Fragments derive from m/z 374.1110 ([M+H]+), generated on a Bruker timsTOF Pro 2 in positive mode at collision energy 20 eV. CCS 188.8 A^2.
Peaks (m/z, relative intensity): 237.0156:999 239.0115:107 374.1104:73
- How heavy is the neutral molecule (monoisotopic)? 373.1031
- Which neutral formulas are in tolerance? C17H19N5OS2 (+1.7 ppm), C16H21ClFN3O2S (+2.7 ppm), C11H21ClF5N3OS (+6.2 ppm), C9H17F6N5O2S (+8.1 ppm); 117 CHNOPSFCl formulas within 10 ppm
- Which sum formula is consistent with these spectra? C17H19N5OS2
- Functional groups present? amide; pyrrolidine; thiophene; pyrazole; thiazole
- Identify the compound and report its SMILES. C1CCN(c2nc3sc(C(=O)N4CCC(n5cccn5)C4)cc3s2)C1
- Name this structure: 1-{1-[2-(pyrrolidin-1-yl)thieno[2,3-d][1,3]thiazole-5-carbonyl]pyrrolidin-3-yl}-1H-pyrazole
